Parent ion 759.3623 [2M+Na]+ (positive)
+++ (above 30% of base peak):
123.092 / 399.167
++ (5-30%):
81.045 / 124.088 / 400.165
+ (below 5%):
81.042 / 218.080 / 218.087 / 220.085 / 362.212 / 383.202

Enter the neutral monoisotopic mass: 368.1848. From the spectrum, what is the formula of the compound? C20H24N4O3. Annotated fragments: 218.080 C12H12NO3+; 81.045 C4H5N2+. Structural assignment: Cc1nc(C)n(-c2ccc(C(=O)N3C(C(=O)O)CC4CCCCC43)cc2)n1. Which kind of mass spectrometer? Bruker timsTOF Pro 2. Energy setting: 20/40/60 eV combined.
